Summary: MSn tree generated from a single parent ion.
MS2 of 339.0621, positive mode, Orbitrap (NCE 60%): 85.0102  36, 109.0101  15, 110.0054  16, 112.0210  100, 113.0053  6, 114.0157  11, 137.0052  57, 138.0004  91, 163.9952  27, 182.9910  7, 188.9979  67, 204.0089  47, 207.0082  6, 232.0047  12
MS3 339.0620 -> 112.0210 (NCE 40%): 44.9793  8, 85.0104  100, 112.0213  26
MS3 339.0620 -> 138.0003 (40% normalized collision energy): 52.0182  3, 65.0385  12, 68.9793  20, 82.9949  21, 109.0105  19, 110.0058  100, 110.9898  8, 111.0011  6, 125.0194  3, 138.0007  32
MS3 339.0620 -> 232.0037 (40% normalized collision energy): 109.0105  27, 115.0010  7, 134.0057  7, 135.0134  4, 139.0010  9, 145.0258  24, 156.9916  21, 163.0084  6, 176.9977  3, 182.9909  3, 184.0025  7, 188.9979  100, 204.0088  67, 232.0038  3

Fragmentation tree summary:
C12H14F3N2O4S+ -(C3H9NO3)-> C9H5F3NOS+
How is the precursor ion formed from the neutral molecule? [M+H]+. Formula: C12H13F3N2O4S. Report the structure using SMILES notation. CCOC(=O)C1C(c2cccs2)NC(=O)NC1(O)C(F)(F)F.
